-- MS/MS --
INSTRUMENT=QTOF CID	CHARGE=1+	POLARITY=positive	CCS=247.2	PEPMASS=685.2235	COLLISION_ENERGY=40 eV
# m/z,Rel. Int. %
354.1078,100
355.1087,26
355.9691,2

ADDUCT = [2M+Na]+
FORMULA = C16H17N3O5
